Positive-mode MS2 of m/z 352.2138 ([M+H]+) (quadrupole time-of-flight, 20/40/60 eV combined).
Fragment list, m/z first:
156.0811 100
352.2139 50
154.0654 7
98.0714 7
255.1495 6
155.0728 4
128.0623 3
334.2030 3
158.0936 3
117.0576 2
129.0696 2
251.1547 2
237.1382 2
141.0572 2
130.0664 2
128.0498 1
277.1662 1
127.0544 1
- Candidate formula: C20H25N5O
- Annotated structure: Cc1cc(CN2CCCC(O)(Cc3nncn3C)C2)cc2cccnc12
- Assigned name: 3-[(4-methyl-4H-1,2,4-triazol-3-yl)methyl]-1-[(8-methylquinolin-6-yl)methyl]piperidin-3-ol
